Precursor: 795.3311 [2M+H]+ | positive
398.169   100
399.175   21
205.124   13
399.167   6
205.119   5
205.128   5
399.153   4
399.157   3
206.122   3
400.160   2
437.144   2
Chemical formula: C19H22F3N3O3
Anyone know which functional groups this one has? amide, methoxy, benzene ring, pyrazole, trifluoromethyl
Can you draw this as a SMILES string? COc1ccc(CNC(=O)c2cnn(CC(F)(F)F)c2)cc1OC1CCCC1
Which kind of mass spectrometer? Bruker timsTOF Pro 2
CE: 20 eV
Collision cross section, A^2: 270.2
